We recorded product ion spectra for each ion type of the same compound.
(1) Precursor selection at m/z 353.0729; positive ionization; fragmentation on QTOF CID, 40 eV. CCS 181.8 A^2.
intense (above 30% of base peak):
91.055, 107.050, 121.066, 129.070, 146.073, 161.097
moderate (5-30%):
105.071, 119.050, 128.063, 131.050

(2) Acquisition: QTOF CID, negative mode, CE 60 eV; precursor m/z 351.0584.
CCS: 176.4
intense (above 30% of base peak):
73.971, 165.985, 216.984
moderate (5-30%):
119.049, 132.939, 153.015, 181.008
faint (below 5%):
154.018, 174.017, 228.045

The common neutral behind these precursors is 352.0656 from 353.0729 as [M+H]+; 352.0657 from 351.0584 as [M-H]-.
{"formula": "C16H17ClN2O3S", "fragments": "from the [M-H]- precursor, 216.984 C7H6ClN2O2S-, 181.008 C7H5N2O2S-, 165.985 C6H2N2O2S-, 132.939 C3ClNOS-", "smiles": "COc1cccc(C2CC(N(C)C(=O)c3snc(O)c3Cl)C2)c1", "name": "4-chloro-3-hydroxy-N-methyl-N-[(1r,3r)-3-(3-methoxyphenyl)cyclobutyl]-1,2-thiazole-5-carboxamide"}
